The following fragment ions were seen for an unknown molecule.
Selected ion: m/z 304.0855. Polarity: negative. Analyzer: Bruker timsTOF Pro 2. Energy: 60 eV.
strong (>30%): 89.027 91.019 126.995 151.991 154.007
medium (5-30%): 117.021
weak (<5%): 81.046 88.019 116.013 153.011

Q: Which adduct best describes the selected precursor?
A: [M-H]-
Q: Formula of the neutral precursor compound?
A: C15H16ClN3O2
Q: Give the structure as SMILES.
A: Cc1cnn(CC(=O)NC2CCOc3c(Cl)cccc32)c1
